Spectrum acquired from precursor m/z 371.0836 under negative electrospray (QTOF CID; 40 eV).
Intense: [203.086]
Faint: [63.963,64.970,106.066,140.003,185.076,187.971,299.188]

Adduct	[M-H]-
Neutral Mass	372.0911
Candidate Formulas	C16H21ClN2O4S (-0.5 ppm), C15H10F2N8O2 (+3.8 ppm), C11H13FN8O6 (-9.0 ppm), C16H19F2N2O2PS (+9.6 ppm); 151 CHNOPSFCl formulas within 10 ppm
Formula	C16H21ClN2O4S
Precursor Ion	C16H20ClN2O4S-
Fragments	203.086 C8H15N2O2S-; 64.970 HO2S-
Smiles	C=CCN1CCC(NS(=O)(=O)c2cc(Cl)cc(C(=O)O)c2C)CC1
